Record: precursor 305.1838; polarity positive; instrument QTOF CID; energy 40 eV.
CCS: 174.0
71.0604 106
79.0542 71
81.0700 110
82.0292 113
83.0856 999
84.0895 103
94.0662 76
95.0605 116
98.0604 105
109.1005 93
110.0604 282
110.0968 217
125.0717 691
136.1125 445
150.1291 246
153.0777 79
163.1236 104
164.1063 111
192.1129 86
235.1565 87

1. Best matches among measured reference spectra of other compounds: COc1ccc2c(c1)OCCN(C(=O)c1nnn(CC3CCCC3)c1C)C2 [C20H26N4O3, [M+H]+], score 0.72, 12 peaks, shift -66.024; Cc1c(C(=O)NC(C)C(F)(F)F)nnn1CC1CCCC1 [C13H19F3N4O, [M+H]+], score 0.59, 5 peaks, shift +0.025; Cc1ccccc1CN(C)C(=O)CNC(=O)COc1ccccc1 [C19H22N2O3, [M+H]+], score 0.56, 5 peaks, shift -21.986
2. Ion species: [M+H]+
3. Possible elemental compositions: C17H27ClF2 (-1.4 ppm), C13H20N8O (+1.7 ppm), C12H24F4N2O2 (-2.9 ppm), C11H25N6O2P (-3.7 ppm), C12H25ClN6O (-4.3 ppm); 15 CHNOPSFCl formulas within 10 ppm
4. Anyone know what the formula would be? C13H20N8O
5. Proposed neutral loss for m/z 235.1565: CH2N4
6. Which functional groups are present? amide
7. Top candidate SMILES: Cc1c(C(=O)NCCn2ncnn2)nnn1CC1CCCC1
